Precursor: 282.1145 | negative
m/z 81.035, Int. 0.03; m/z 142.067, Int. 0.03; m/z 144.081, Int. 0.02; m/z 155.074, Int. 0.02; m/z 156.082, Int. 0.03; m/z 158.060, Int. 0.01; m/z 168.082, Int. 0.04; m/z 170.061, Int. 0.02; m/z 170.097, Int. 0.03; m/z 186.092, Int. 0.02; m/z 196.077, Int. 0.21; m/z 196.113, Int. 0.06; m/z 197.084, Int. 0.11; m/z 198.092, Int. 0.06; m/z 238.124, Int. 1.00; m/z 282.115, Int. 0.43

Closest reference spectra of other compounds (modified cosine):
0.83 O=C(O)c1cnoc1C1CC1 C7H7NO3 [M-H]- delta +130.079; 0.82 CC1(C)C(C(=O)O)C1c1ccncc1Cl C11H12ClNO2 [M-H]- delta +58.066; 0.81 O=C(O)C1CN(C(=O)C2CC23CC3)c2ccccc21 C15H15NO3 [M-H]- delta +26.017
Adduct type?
[M-H]-
Empirical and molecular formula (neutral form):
C17H17NO3
What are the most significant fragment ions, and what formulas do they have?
238.124 C16H16NO-; 198.092 C13H12NO-; 197.084 C13H11NO-; 196.113 C14H14N-; 196.077 C13H10NO-; 142.067 C10H8N-
Substructures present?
carboxylic acid; tertiary amine; benzene ring; pyrrolidine; furan
Top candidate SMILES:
O=C(O)c1coc(CN2CC3CC2(c2ccccc2)C3)c1
Instrument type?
Bruker timsTOF Pro 2
Which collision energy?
stepped 20/40/60 eV
CCS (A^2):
176.9
